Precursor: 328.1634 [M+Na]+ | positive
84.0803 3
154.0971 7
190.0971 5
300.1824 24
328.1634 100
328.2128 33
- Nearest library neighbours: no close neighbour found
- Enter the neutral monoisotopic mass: 305.1739
- Candidate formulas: C16H23N3O3 (+0.8 ppm), C14H25F2N3S (+1.5 ppm), C14H28NO4P (-4.6 ppm); 7 CHNOPSFCl formulas within 5 ppm
- Proposed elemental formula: C16H23N3O3
- Structure, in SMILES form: CC1CCN(C(=O)N2CCN(C(=O)c3ccco3)CC2)CC1
- Instrument: Orbitrap ID-X
- Collision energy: NCE 20/30/60 merged
